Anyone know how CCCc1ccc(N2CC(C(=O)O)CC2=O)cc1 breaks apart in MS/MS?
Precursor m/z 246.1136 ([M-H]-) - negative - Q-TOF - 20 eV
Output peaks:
-----
99.0083, 0.28
202.1235, 1.00
216.1027, 0.12
246.1134, 0.60
-----
